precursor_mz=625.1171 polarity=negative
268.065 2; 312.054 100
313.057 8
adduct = [2M-H]-
formula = C13H15NO6S
fragments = 312.054 C13H14NO6S-
smiles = O=C(O)C1CCN(S(=O)(=O)c2ccc3c(c2)OCCO3)C1
instrument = Bruker timsTOF Pro 2
collision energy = 20 eV
ccs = 221.4
